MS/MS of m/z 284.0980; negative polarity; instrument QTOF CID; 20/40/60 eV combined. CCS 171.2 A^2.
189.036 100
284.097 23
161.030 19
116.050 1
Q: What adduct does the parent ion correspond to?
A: [M-H]-
Q: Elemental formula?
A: C14H15N5S
Q: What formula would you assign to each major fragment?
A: 189.036 C9H7N3S-
Q: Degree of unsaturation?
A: 10
Q: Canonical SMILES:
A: c1(-c2nnc(SCc3nccn3C)[nH]2)ccc(C)cc1
Q: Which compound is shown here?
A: 3-{[(1-methyl-1H-imidazol-2-yl)methyl]sulfanyl}-5-(4-methylphenyl)-4H-1,2,4-triazole
